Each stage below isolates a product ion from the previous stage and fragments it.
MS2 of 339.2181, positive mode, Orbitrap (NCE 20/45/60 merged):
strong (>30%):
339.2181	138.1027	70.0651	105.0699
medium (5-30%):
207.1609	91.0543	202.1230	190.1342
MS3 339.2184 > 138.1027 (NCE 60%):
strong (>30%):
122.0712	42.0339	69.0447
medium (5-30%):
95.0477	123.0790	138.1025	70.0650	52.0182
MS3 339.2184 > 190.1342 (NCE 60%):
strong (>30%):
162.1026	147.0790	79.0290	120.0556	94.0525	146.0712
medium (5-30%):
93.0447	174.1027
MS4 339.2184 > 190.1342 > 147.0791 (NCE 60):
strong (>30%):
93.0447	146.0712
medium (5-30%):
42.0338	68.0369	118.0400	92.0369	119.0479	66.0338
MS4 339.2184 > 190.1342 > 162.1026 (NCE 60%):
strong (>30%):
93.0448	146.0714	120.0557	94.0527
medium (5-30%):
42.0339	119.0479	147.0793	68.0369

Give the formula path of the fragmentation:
C20H27N4O+ -(C13H15NO)-> C7H12N3+
C20H27N4O+ -(C9H11NO)-> C11H16N3+ -(C3H7)-> C8H9N3+
C20H27N4O+ -(C9H11NO)-> C11H16N3+ -(C2H4)-> C9H12N3+
Adduct	[M+H]+
Formula	C20H26N4O
Smiles	CC(C)c1nccc(NC2CCN(C(=O)CCc3ccccc3)C2)n1
